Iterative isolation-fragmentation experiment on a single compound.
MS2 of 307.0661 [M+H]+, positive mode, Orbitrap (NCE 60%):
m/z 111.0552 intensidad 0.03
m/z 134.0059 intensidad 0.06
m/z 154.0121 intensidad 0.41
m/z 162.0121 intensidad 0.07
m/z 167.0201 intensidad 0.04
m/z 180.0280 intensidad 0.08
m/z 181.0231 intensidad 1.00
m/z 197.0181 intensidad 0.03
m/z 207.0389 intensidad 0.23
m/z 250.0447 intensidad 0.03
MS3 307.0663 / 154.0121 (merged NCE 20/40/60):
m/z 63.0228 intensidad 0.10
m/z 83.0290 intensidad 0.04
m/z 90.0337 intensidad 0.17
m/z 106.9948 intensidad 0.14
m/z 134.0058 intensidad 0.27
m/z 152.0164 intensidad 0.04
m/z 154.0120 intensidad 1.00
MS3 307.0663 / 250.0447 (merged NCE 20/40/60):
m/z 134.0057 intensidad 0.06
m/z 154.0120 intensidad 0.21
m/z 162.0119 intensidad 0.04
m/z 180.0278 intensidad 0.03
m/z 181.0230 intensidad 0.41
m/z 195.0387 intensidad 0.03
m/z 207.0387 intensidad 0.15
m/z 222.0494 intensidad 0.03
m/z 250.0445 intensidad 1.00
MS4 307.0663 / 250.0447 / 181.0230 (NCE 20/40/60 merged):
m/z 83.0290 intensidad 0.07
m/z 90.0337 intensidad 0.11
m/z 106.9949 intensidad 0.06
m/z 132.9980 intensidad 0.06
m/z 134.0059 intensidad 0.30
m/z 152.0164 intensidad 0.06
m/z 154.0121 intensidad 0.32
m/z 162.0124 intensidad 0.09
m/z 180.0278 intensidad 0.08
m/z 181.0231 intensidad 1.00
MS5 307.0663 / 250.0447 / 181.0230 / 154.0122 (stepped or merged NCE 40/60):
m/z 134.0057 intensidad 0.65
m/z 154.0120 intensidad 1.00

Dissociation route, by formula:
C13H12FN4O2S+, minus C6H7N3O2 gives C7H5FNS+
C13H12FN4O2S+, minus C2H3NO gives C11H9FN3OS+, minus C3H3NO gives C8H6FN2S+, minus CHN gives C7H5FNS+
{"formula": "C13H11FN4O2S", "smiles": "O=C1CNC(=O)N1C1CN(c2nc3c(F)cccc3s2)C1"}
